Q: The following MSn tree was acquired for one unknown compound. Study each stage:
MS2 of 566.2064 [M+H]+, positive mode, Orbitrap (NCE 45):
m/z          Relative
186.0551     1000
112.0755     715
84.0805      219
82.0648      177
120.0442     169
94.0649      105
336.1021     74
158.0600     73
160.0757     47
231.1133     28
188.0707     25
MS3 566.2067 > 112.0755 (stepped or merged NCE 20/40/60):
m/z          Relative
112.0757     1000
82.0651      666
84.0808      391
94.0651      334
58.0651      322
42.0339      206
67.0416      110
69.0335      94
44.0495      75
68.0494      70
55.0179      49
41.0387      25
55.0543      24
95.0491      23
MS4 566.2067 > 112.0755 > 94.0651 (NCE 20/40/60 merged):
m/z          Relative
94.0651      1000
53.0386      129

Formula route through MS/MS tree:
C31H29ClN7O2+ -(C25H19ClN6O)-> C6H10NO+ -(H2O)-> C6H8N+
What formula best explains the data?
C31H28ClN7O2
Identified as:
THZ1
Compound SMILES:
CN(C)CC=CC(=O)Nc1ccc(C(=O)Nc2cccc(Nc3ncc(Cl)c(-c4c[nH]c5ccccc45)n3)c2)cc1
